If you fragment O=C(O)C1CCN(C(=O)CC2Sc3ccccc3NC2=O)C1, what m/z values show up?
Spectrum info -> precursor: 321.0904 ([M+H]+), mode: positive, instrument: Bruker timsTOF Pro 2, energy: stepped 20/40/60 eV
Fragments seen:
164.0177, 100
136.0225, 80
206.0277, 74
116.0714, 47
98.0608, 14
321.0909, 13
188.0177, 12
150.0385, 7
160.0223, 5
109.0112, 5
178.0335, 4
Collision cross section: 170.9
